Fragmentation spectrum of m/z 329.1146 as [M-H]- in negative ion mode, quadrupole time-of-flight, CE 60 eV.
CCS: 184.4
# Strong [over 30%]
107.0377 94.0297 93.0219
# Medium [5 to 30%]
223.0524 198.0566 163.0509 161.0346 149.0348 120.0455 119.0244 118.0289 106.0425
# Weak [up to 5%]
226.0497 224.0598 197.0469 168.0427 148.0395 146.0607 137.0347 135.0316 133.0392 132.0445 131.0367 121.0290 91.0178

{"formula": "C17H18N2O5", "smiles": "COCCN(Cc1ccc2c(c1)OCO2)C(=O)c1ccc(O)cn1"}
